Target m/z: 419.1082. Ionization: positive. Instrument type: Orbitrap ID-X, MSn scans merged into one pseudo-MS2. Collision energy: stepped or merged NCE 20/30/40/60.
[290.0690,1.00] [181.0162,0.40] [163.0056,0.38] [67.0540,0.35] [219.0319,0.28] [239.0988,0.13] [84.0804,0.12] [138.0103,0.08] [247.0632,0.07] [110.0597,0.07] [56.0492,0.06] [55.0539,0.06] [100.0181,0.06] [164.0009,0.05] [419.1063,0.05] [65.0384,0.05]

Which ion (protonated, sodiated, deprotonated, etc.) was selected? [M+H]+
Calc. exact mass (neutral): 418.1008
Assigned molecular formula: C20H17ClF2N4O2
What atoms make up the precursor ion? C20H18ClF2N4O2+
Fragment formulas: 290.0690 C14H13ClN3O2+, 181.0162 C8H6ClN2O+, 163.0056 C8H4ClN2+
Write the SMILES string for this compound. O=C(Nc1ccc(F)cc1F)N1CCC(n2cnc3cc(Cl)ccc3c2=O)CC1
Common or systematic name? 4-(7-CHLORO-4-OXO-3,4-DIHYDROQUINAZOLIN-3-YL)-N-(2,4-DIFLUOROPHENYL)PIPERIDINE-1-CARBOXAMIDE
